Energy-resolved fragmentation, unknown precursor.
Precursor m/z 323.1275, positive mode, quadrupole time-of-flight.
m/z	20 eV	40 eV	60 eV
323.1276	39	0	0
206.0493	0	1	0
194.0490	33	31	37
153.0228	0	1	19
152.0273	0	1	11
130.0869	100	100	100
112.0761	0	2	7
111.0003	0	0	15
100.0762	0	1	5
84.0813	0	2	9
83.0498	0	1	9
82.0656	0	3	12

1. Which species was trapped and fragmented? [M+H]+
2. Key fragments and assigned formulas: 194.0490 C9H9ClN3+, 130.0869 C6H12NO2+, 111.0003 C6H4Cl+, 82.0656 C5H8N+
3. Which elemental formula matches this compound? C15H19ClN4O2
4. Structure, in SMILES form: Cn1c(CN2CC(O)CC2CO)nnc1-c1ccc(Cl)cc1
5. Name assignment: (3S,5S)-1-{[5-(4-chlorophenyl)-4-methyl-4H-1,2,4-triazol-3-yl]methyl}-5-(hydroxymethyl)pyrrolidin-3-ol
